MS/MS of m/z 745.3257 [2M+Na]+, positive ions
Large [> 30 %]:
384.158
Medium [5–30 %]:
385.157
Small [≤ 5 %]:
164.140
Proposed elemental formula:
C18H24ClN5O
Instrument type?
Bruker timsTOF Pro 2
Which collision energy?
20 eV
Collision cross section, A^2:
278.8
